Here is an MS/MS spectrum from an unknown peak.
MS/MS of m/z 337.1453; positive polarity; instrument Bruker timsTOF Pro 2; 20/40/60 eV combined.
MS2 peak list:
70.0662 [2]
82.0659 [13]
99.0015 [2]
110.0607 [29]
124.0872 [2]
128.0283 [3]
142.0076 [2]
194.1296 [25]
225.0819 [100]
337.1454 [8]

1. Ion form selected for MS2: [M+H]+
2. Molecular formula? C14H20N6O2S
3. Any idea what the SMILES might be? O=C(CN1CCCC1c1noc(C(C)C)n1)Nc1nnc(C)s1
